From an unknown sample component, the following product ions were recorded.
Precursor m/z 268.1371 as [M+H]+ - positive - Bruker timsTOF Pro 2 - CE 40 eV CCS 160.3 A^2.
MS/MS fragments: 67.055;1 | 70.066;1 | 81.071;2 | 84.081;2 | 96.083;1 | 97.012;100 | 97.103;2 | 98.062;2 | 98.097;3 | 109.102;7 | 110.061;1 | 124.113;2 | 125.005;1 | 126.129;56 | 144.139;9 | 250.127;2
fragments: 144.139 C8H18NO+; 126.129 C8H16N+; 97.012 C5H5S+
formula: C14H21NO2S
groups: amide; alcohol; thiophene
smiles: C1(O)CCN(C(=O)Cc2ccsc2)CC(C)(C)C1
